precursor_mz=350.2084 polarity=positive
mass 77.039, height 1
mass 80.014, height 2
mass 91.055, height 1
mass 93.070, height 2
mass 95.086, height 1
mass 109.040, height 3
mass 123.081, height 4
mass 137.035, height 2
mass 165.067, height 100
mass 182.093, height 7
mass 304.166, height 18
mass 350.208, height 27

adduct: [M+H]+
formula: C18H27N3O4
smiles: CCOC1CC(NC(=O)c2nn3c(c2C)OCCC3)C12CCOCC2
instrument: Bruker timsTOF Pro 2
collision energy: stepped 20/40/60 eV
ccs: 185.8
